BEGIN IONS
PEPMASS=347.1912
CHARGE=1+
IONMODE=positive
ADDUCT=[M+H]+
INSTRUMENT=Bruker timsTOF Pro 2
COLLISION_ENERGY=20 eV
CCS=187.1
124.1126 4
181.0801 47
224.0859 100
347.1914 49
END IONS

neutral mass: 346.1827
formula: C18H26N4OS
fragments: 224.0859 C10H14N3OS+; 181.0801 C9H13N2S+; 124.1126 C8H14N+
smiles: O=C(NCCc1csc(N2CCCC2)n1)N1CC2CC=CCC2C1
name: N-{2-[2-(pyrrolidin-1-yl)-1,3-thiazol-4-yl]ethyl}-2,3,3a,4,7,7a-hexahydro-1H-isoindole-2-carboxamide
